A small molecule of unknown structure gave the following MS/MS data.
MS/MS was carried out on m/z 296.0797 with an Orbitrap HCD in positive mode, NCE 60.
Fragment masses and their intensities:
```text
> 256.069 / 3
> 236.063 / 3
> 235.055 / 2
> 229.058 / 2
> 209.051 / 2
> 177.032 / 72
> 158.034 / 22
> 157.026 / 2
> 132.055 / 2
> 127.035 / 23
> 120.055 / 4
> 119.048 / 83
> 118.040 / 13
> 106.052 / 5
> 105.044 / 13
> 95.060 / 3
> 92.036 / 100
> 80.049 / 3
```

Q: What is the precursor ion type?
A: [M+H]+
Q: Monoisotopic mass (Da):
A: 295.0733
Q: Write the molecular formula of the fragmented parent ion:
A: C14H10F4N3+
Q: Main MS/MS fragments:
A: 177.032 C8H5F4+, 127.035 C7H5F2+, 120.055 C6H6N3+, 119.048 C6H5N3+, 118.040 C6H4N3+, 106.052 C6H6N2+, 105.044 C6H5N2+, 92.036 C5H4N2+
Q: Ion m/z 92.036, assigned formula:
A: C5H4N2+
Q: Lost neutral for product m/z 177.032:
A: C6H5N3
Q: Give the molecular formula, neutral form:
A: C14H9F4N3
Q: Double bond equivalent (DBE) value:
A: 10
Q: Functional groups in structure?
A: nitrile, benzene ring, pyridine, trifluoromethyl, aryl fluoride
Q: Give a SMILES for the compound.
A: N#Cc1ccc(NCc2cc(F)cc(C(F)(F)F)c2)cn1
Q: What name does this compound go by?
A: 5-({[3-fluoro-5-(trifluoromethyl)phenyl]methyl}amino)pyridine-2-carbonitrile
